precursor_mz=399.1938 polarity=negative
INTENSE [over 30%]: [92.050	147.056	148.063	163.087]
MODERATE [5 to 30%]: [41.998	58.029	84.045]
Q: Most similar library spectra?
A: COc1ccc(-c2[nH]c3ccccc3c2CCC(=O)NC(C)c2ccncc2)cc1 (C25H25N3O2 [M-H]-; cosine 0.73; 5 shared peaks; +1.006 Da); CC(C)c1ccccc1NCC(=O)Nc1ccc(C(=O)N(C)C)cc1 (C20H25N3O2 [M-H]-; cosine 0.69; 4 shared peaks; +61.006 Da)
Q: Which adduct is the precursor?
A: [M-H]-
Q: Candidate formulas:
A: C23H24N6O (-0.2 ppm), C19H29FN2O6 (+0.3 ppm), C25H33ClS (+4.8 ppm); 44 CHNOPSFCl formulas within 5 ppm
Q: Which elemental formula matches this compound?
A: C23H24N6O
Q: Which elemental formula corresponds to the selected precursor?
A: C23H23N6O-
Q: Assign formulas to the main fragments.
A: 147.056 C8H7N2O-; 92.050 C6H6N-; 84.045 C4H6NO-; 58.029 C2H4NO-; 41.998 CNO-
Q: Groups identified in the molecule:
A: amide; benzene ring; pyridine; imidazole
Q: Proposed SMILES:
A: Cc1ccc(-c2nc3cnccn3c2NCCC(=O)NC(C)c2ccccn2)cc1
Q: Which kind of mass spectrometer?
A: Orbitrap ID-X
Q: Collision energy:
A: NCE 60
